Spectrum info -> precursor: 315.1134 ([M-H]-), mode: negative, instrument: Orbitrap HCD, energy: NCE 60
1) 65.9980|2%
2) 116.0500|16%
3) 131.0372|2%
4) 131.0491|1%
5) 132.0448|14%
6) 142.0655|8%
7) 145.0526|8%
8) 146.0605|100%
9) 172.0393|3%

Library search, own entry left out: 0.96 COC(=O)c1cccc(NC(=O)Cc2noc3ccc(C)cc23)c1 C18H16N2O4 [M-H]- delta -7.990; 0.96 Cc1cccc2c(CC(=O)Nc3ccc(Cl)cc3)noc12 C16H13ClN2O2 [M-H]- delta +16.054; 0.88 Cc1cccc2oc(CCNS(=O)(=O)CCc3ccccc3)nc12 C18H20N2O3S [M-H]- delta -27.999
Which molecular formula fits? C20H16N2O2
Degrees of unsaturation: 14
Identify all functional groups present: amide; benzene ring
Structure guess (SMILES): Cc1ccc2onc(CC(=O)Nc3ccc4ccccc4c3)c2c1
